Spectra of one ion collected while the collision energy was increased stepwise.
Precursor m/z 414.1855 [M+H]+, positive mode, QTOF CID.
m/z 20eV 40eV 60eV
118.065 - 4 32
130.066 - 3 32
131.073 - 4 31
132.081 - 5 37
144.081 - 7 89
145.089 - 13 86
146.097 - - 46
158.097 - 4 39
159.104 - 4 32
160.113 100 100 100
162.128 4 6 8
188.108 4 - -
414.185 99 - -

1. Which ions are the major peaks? 160.113 C11H14N+; 159.104 C11H13N+; 158.097 C11H12N+; 146.097 C10H12N+; 145.089 C10H11N+; 144.081 C10H10N+; 132.081 C9H10N+; 131.073 C9H9N+
2. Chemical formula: C22H27N3O3S
3. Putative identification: 4-[1-(1-methanesulfonyl-2,3,4,5-tetrahydro-1H-1,4-benzodiazepine-4-carbonyl)cyclopropyl]-N,N-dimethylaniline
4. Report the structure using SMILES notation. CN(C)c1ccc(C2(C(=O)N3CCN(S(C)(=O)=O)c4ccccc4C3)CC2)cc1
